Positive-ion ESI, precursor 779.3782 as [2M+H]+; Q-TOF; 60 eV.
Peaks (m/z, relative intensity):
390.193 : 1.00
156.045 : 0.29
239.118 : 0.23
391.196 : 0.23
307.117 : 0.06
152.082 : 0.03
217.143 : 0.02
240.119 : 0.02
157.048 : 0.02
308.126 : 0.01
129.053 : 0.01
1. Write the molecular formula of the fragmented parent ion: C44H47N10O4+
2. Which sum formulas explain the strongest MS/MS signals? 390.193 C22H24N5O2+; 239.118 C15H15N2O+; 156.045 C10H6NO+
3. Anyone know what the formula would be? C22H23N5O2
4. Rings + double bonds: 14
5. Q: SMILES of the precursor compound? O=C(c1cncc2ccccc12)N1CCCC(n2ncc(N3CCC3)cc2=O)C1
